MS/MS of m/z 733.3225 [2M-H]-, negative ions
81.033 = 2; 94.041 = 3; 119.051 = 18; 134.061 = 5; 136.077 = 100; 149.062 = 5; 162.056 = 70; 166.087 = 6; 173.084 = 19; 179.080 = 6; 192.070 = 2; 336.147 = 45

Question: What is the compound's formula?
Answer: C19H21N5O3
Question: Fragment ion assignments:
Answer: 336.147 C18H18N5O2-; 173.084 C9H9N4-; 166.087 C9H12NO2-; 162.056 C9H8NO2-; 149.062 C9H9O2-; 136.077 C8H10NO-; 134.061 C8H8NO-; 119.051 C8H7O-
Question: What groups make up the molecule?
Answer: phenol, alcohol, urea, benzene ring, pyridine, pyrazole
Question: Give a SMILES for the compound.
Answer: CC(CO)(NC(=O)Nc1ccn(Cc2ccccn2)n1)c1cccc(O)c1
Question: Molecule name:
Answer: 1-[1-hydroxy-2-(3-hydroxyphenyl)propan-2-yl]-3-{1-[(pyridin-2-yl)methyl]-1H-pyrazol-3-yl}urea
Question: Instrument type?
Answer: Bruker timsTOF Pro 2
Question: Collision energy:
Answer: 60 eV
Question: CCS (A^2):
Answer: 248.0
